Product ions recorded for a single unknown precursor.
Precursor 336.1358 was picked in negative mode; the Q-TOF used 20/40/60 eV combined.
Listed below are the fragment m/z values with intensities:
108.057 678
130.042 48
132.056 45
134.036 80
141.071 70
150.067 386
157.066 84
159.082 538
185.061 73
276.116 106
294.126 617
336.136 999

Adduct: [M-H]-. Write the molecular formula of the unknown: C19H19N3O3. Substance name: (3'R,4S)-N-(3-acetamidopyridin-2-yl)-2,3-dihydrospiro[1-benzopyran-4,1'-cyclopropane]-3'-carboxamide. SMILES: C(=O)(Nc1ncccc1NC(C)=O)C1CC12CCOc1ccccc12.
